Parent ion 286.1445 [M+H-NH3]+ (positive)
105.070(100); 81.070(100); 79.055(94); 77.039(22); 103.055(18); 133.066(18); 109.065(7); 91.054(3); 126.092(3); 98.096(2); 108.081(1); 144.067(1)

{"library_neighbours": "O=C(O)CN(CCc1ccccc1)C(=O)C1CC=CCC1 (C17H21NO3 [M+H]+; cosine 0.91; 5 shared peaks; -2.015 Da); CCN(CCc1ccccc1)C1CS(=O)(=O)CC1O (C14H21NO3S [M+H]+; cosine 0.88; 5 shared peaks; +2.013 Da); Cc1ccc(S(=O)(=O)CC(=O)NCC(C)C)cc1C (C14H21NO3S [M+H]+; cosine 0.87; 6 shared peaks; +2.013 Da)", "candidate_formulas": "C9H24ClFN6O2 (+1.5 ppm), C17H22N2O3 (+2.4 ppm), C14H26ClF3O (+4.5 ppm), C11H23N6O2P (+5.8 ppm), C14H26N2O3S (-8.7 ppm); 21 CHNOPSFCl formulas within 10 ppm", "formula": "C17H22N2O3", "groups": "amide, benzene ring", "smiles": "NC(=O)C1CCCCC1NC(=O)C1CCOc2ccccc21", "instrument": "Bruker timsTOF Pro 2", "collision_energy": "60 eV", "ccs": "166.4"}
